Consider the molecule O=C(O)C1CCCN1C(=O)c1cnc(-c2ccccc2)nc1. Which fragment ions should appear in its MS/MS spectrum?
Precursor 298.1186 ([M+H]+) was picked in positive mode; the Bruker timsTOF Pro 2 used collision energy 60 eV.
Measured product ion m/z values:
104.050 100
95.061 52
77.039 33
128.050 21
156.068 17
155.061 15
142.066 15
96.081 14
106.065 13
157.076 12
94.066 10
123.092 10
185.072 10
83.074 9
80.050 8
70.066 7
Ion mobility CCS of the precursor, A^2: 170.9
